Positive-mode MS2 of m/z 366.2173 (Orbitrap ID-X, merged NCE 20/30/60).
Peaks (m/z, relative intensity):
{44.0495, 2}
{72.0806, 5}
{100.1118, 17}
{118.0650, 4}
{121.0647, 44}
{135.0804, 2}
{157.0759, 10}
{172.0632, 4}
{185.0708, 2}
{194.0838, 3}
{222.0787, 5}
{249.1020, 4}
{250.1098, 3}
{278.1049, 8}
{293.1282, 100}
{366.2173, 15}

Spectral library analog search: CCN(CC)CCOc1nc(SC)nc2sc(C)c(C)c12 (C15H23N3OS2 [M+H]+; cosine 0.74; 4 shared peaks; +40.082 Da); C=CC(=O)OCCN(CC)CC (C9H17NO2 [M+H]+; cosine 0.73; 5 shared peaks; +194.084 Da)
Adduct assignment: [M+H]+
Candidate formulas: C22H27N3O2 (-0.8 ppm), C19H31ClF3N (+0.9 ppm), C14H29ClFN7O (-1.6 ppm), C15H27N9S (-2.7 ppm), C19H28FN3O3 (-4.0 ppm); 16 CHNOPSFCl formulas within 5 ppm
Elemental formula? C22H27N3O2
Which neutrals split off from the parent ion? C4H11N (diethylamine) to 293.1282
Suggested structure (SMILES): CCN(CC)CCn1c(=O)c(Cc2ccc(OC)cc2)nc2ccccc21
Which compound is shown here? Caroverine
